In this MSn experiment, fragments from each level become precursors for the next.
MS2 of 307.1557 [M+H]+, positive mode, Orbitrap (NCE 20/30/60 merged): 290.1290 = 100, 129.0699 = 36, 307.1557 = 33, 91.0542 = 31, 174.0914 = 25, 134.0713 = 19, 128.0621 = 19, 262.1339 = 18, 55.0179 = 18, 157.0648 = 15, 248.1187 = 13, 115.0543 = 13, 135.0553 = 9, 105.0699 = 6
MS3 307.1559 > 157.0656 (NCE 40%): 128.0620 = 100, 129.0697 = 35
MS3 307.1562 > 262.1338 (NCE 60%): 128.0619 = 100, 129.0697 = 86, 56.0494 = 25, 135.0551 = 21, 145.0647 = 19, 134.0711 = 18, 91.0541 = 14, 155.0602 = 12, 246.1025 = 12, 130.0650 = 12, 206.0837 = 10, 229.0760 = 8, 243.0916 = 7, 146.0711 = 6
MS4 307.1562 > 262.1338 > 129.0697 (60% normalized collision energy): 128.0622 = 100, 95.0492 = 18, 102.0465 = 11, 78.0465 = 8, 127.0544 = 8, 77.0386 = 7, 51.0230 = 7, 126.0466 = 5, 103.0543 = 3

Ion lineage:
C18H19N4O+ -(C7H10N4)-> C11H9O+
C18H19N4O+ -(CH3NO)-> C17H16N3+ -(C7H7N3)-> C10H9+
Write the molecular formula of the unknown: C18H18N4O. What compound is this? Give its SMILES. Cc1cc(NC2CCC(=O)NC2c2ccccc2)ncc1C#N.
